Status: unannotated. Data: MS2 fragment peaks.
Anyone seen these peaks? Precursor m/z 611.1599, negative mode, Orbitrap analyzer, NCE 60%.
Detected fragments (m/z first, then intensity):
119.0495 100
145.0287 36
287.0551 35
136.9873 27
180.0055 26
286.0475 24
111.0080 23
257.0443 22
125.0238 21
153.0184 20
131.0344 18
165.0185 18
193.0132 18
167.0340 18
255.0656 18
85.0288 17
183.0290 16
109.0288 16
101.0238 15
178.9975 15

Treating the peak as [M-H]- leaves a neutral of 611.1599 + 1.0073 = 612.1672 Da.
Within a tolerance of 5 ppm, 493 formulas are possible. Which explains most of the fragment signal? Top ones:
C24H32N6O9S2 -0.1 ppm, 100%
C26H35F3O9S2 -0.5 ppm, 100%
C27H32O16 -3.0 ppm, 100%
Equal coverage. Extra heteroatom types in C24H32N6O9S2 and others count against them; C27H32O16 stands (-3.0 ppm, RDBE 12).
Fragment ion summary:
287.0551 C15H11O6-, loss of C12H20O10
286.0475 C15H10O6-, loss of C12H21O10
180.0055 C8H4O5-, loss of C19H27O11
136.9873 C6HO4-, loss of C21H30O12
119.0495 C8H7O-, loss of C19H24O15
Substructures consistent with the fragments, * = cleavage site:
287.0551 *C1=C(O)C(=C(O)C=Cc2ccc(O)cc2)C(=O)C(*)(O)C1=O
286.0475 *C1=C(O)C(=C(O)C=Cc2ccc(O)cc2)C(=O)C(*)(O)C1=O
119.0495 *C=Cc1ccc(O)cc1
Identified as Hydroxysafflor Yellow A (C27H32O16); SMILES: c1(O)ccc(C=CC(O)=C2C(=O)C(O)(C3OC(CO)C(O)C(O)C3O)C(=O)C(C3OC(CO)C(O)C(O)C3O)=C2O)cc1
How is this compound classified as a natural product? Shikimates and Phenylpropanoids; Flavonoids
